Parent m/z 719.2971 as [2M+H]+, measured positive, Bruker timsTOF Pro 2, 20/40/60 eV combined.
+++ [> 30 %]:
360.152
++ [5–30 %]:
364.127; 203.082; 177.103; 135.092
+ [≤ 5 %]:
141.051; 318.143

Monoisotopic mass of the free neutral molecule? 359.1445. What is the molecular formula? C19H19F2N3O2. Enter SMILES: CN1CCC(=O)Nc2cc(C(=O)NCCc3c(F)cccc3F)ccc21.
